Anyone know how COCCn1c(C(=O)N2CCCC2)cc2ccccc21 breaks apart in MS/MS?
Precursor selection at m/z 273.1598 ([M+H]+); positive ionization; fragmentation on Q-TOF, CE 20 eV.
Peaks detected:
98.0602	96	C5H8NO+
170.0607	6	C11H8NO+
174.0914	3	C11H12NO+
202.0868	59	C12H12NO2+
241.1341	100	C15H17N2O+
273.1599	64	C16H21N2O2+
